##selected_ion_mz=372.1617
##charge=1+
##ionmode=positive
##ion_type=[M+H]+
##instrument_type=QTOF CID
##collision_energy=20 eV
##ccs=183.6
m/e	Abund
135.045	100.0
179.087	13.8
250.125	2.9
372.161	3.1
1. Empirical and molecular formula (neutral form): C21H22FNO4
2. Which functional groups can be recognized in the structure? amide; benzene ring; aryl fluoride
3. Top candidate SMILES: CN(Cc1ccc2c(c1)OCO2)C(=O)C1(c2ccc(F)cc2)CCOCC1
